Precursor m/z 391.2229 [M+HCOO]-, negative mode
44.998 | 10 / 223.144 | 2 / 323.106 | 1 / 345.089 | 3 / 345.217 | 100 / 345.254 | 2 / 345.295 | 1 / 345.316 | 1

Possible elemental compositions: C15H30F4N2O2 (+1.0 ppm), C13H27FN8O2 (+1.7 ppm), C20H33ClF2 (+2.3 ppm), C20H30N2O3 (-2.7 ppm), C13H30N8OS (-4.7 ppm); 10 CHNOPSFCl formulas within 5 ppm
What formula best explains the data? C20H30N2O3
Molecular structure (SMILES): O=C(NC1COCC1NC(=O)C1CCC=CCC1)C1CCC=CCC1
Instrument: Orbitrap ID-X
Which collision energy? 20% (normalized)
